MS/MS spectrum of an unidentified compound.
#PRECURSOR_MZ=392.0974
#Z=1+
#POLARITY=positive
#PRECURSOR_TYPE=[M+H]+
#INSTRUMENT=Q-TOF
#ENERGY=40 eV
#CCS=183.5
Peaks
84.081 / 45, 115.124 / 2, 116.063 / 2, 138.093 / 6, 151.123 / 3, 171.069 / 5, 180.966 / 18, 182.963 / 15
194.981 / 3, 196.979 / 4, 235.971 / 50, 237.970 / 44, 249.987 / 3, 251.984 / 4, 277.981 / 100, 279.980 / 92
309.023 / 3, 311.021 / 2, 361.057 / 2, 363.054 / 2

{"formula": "C18H22BrN3O2", "smiles": "c1nc(CCC(=O)N2CCCC(NC)C2)oc1-c1ccccc1Br"}
